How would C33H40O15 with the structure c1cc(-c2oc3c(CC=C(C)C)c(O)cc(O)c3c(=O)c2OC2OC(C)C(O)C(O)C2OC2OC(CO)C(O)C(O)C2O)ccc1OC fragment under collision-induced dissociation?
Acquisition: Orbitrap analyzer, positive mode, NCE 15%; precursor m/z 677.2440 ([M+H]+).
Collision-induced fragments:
369.133 (999), 85.028 (510), 129.054 (472), 71.049 (182), 147.065 (145), 127.038 (36), 111.043 (36), 145.050 (36)
